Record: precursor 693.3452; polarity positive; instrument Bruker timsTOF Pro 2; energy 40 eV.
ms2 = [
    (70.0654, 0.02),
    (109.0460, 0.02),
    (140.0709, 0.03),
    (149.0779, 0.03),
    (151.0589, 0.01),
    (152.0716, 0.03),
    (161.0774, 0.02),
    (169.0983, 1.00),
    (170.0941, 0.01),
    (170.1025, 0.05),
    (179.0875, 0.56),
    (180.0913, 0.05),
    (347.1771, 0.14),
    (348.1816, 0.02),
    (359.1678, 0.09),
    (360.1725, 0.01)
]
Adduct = [2M+H]+
Formula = C19H23FN2O3
Fragments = 140.0709 C7H10NO2+
Smiles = O=C(NC1(c2ccc(F)cc2)CCOCC1)C1CC(=O)N(C2CC2)C1
